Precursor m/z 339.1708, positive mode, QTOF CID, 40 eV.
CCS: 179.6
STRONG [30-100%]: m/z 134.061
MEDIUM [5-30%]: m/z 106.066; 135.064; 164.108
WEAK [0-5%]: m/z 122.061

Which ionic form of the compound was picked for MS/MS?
[M+H]+
Formula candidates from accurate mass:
C13H22N8OS (-0.6 ppm), C15H25F3N2OS (-1.3 ppm), C20H22N2O3 (+1.4 ppm), C13H19FN8O2 (+6.0 ppm); 45 CHNOPSFCl formulas within 10 ppm
Which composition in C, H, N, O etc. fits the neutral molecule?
C20H22N2O3
List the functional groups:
amide; benzene ring
SMILES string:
CCC1CN(C(=O)Cc2ccccc2NC(C)=O)c2ccccc2O1
